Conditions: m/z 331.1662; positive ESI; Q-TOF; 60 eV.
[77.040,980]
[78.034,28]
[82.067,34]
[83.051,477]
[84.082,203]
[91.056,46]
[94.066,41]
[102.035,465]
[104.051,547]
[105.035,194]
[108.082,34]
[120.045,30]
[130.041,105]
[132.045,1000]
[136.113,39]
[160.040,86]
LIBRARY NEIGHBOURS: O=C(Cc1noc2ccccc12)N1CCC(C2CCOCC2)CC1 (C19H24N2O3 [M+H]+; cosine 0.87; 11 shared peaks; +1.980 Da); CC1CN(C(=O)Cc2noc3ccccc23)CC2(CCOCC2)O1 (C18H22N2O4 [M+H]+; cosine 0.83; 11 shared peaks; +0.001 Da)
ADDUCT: [M+H]+
CANDIDATE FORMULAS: C19H18N6 (-1.1 ppm), C16H27O5P (-2.1 ppm), C18H22N2O4 (+2.9 ppm), C14H28ClFO5 (-6.1 ppm); 47 CHNOPSFCl formulas within 10 ppm
FORMULA: C18H22N2O4
FRAGMENTS: 132.045 C8H6NO+; 104.051 C7H6N+; 102.035 C7H4N+; 83.051 C5H7O+; 77.040 C6H5+
DIAGNOSTIC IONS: 77.040 = phenyl
SMILES: CC1(C)CN(C(=O)Cc2noc3ccccc23)CC2(CCOC2)O1
